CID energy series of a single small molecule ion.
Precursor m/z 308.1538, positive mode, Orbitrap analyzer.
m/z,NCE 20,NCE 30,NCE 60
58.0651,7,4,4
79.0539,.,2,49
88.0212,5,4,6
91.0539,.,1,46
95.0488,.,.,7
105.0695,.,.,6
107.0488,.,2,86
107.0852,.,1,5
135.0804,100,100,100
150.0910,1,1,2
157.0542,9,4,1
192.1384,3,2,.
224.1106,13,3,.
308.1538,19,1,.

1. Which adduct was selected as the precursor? [M+H]+
2. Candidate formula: C14H21N5OS
3. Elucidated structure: CCOc1cccc(CNCCCSc2nnnn2C)c1
